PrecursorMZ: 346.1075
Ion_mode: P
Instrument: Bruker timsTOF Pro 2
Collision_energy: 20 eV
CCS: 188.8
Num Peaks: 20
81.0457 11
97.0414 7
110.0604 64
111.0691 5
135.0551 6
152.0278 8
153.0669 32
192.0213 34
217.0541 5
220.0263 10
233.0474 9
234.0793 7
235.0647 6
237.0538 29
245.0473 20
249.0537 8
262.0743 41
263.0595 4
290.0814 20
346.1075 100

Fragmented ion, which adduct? [M+H]+
Molecule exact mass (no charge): 345.0993
Write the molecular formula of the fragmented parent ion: C16H17ClN5O2+
What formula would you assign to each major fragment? 290.0814 C13H13ClN5O+, 237.0538 C10H10ClN4O+, 110.0604 C6H8NO+
What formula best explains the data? C16H16ClN5O2
Which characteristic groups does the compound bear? amide, benzene ring, aryl chloride
Give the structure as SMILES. CCc1ncc(CNC(=O)c2nnn(-c3ccccc3Cl)c2C)o1
Molecule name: 1-(2-chlorophenyl)-N-[(2-ethyl-1,3-oxazol-5-yl)methyl]-5-methyl-1H-1,2,3-triazole-4-carboxamide
